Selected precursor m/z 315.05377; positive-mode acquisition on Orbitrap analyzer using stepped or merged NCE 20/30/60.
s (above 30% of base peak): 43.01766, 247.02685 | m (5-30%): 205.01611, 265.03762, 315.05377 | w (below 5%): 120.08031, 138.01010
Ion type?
[M+H]+
What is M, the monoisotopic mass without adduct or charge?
314.0458
Any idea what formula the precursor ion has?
C16H12ClN2O3+
What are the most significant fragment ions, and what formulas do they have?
247.02685 C12H8ClN2O2+; 205.01611 C10H6ClN2O+; 43.01766 C2H3O+
Chemical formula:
C16H11ClN2O3
What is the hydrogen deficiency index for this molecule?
12
Substructures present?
ketone; benzene ring; furan; pyrazole; aryl chloride
Write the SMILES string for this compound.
o1cccc1C(=O)c1cn(-c2ccc(Cl)cc2)nc1C(C)=O
